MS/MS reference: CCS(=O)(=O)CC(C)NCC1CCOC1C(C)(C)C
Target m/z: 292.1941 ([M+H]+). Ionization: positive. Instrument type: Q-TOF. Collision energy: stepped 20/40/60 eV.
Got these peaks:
{292.195, 0.65}, {274.184, 0.04}, {164.075, 1.00}, {152.075, 0.07}, {141.128, 0.03}, {135.048, 0.10}, {123.117, 0.03}, {81.070, 0.03}, {79.022, 0.05}, {77.006, 0.03}
CCS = 168.6
